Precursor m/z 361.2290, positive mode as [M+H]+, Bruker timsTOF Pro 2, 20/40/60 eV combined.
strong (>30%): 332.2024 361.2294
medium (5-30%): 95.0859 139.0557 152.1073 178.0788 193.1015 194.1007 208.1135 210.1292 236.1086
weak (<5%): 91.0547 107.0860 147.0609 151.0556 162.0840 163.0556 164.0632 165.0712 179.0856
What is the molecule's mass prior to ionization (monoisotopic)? 360.2213
Looking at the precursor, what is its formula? C21H30FN2O2+
Can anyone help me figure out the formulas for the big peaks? 332.2024 C20H27FNO2+, 152.1073 C9H14NO+, 95.0859 C7H11+
Give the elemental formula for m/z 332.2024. C20H27FNO2+
Name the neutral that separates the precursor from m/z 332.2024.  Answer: CH3N
Which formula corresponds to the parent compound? C21H29FN2O2
rdbe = 8
Detected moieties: amide; methoxy; secondary amine; benzene ring; piperidine; pyrrolidine; aryl fluoride
In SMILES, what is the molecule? COc1ccc(C2CCN(C(=O)C3CC4(CCNCC4)C3)C2C)cc1F
